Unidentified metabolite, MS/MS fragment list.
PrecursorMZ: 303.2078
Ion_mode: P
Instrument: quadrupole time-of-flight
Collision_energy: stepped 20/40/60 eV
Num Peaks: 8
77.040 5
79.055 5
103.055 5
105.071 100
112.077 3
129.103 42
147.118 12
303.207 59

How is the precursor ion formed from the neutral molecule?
[M+H]+
Elemental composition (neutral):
C18H26N2O2
Suggested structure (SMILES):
CCC(Cc1cccc(C)c1)C(=O)N1CCOC2CNCC21
